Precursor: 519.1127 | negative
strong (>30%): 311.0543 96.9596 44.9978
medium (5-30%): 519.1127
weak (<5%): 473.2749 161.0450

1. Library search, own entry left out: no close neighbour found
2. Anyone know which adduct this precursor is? [M+HCOO]-
3. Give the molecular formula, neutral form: C23H22O11
4. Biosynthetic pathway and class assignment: Shikimates and Phenylpropanoids / Isoflavonoids
5. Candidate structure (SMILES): COc1c2c(cc3occ(-c4ccc(OC5OC(CO)C(O)C(O)C5O)cc4)c(=O)c13)OCO2
6. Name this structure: 5-Methoxy-4'-(beta-D-glucopyranosyloxy)-6,7-(methylenedioxy)isoflavone
7. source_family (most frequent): Iridaceae
8. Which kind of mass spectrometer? Orbitrap ID-X
9. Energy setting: NCE 15
